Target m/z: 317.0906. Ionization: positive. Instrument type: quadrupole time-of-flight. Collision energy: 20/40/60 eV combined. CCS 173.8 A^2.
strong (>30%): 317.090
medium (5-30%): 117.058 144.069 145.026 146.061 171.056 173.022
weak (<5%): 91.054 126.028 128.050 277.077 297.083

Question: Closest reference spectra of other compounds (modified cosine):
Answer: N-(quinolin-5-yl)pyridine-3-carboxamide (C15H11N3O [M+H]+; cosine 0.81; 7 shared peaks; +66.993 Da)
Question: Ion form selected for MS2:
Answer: [M+H]+
Question: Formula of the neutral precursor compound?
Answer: C17H11F3N2O
Question: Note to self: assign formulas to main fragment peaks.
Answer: 297.083 C17H11F2N2O+, 173.022 C8H4F3O+, 171.056 C10H7N2O+, 145.026 C7H4F3+, 144.069 C9H8N2+
Question: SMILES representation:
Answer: N(C(=O)c1cccc(C(F)(F)F)c1)c1cnc2ccccc2c1
